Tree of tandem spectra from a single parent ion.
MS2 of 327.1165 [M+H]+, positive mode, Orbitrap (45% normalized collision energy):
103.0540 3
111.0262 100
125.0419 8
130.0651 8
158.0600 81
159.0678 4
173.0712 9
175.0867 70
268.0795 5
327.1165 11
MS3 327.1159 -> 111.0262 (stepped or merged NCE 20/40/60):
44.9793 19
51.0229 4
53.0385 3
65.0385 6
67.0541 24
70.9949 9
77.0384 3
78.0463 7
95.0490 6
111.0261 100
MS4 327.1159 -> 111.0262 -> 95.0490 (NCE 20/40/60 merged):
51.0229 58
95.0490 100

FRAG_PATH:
C18H19N2O2S+ -(C12H12N2O2)-> C6H7S+
{"formula": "C18H18N2O2S", "smiles": "Cc1ccsc1CCC(=O)NCc1cncc(-c2ccoc2)c1"}
